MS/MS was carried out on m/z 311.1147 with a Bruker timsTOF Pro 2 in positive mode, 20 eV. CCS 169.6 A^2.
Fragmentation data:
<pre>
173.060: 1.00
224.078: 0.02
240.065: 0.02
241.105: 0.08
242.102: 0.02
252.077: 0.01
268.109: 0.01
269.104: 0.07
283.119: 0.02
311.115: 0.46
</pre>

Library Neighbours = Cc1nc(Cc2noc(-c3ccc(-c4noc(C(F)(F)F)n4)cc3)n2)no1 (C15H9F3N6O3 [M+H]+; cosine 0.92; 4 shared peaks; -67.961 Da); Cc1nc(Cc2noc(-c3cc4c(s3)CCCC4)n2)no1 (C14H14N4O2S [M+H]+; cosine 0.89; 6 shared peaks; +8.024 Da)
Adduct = [M+H]+
Candidate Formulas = C10H19ClF4N2O2 (+1.0 ppm), C16H14N4O3 (+2.7 ppm), C11H20F2N4S2 (-7.5 ppm), C13H15F5N2O (-9.8 ppm); 45 CHNOPSFCl formulas within 10 ppm
Formula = C16H14N4O3
Smiles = CCc1ccc2occ(-c3nc(Cc4noc(C)n4)no3)c2c1
